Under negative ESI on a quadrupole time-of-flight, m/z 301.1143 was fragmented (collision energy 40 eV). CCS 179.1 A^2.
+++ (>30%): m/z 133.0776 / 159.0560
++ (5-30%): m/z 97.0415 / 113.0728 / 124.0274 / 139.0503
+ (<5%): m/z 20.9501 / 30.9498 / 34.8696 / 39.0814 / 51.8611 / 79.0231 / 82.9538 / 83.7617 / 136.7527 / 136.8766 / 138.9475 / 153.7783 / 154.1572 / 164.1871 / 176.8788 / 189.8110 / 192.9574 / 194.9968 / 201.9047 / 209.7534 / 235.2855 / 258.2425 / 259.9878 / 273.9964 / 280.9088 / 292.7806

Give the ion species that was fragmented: [M-H]-
Which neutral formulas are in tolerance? C12H19FN4O2S (+1.0 ppm), C14H23ClN2OS (-1.3 ppm), C15H24ClO2P (+4.4 ppm); 40 CHNOPSFCl formulas within 10 ppm
What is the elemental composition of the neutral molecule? C12H19FN4O2S
The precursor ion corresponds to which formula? C12H18FN4O2S-
Groups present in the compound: amide; urea; thiazole
Q: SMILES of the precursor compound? CCC(NC(=O)NC(C)C(=O)NCCF)c1nccs1
